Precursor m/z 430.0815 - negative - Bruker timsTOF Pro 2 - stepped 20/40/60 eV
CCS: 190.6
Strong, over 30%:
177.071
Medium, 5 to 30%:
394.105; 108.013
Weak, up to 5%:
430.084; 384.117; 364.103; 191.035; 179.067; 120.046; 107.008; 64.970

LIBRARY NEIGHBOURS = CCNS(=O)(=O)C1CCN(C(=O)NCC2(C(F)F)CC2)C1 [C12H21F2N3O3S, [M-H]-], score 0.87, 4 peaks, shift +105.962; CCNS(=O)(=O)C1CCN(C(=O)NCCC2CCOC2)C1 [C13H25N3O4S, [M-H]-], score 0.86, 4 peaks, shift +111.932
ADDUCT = [M+Cl]-
FORMULA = C15H20F3N3O4S
FRAGMENTS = 394.105 C15H19F3N3O4S-, 177.071 C6H13N2O2S-, 108.013 C2H6NO2S-
GROUPS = sulfonamide, urea, benzene ring, pyrrolidine, aryl fluoride
SMILES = CCNS(=O)(=O)C1CCN(C(=O)NCc2ccc(OC(F)F)c(F)c2)C1
